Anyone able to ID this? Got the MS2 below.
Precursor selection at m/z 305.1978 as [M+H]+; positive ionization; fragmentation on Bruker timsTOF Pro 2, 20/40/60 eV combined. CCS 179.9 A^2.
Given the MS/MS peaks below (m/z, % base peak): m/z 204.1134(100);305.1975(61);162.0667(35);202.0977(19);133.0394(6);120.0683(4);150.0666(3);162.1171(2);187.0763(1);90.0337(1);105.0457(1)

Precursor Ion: C16H25N4O2+
Formula: C16H24N4O2
Rdbe: 7
Smiles: O=C(NCc1ccnc(N2CCCC2)c1)N1CCC(O)CC1
Name: 4-hydroxy-N-{[2-(pyrrolidin-1-yl)pyridin-4-yl]methyl}piperidine-1-carboxamide
